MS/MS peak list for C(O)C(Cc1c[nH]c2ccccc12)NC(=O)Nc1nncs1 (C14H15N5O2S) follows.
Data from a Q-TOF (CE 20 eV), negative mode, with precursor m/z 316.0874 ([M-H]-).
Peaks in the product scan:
small (below 5%): 46.0419
medium (5-30%): 215.0860
large (above 30% of base peak): 99.9966 [C2H2N3S-],189.1045 [C11H13N2O-]
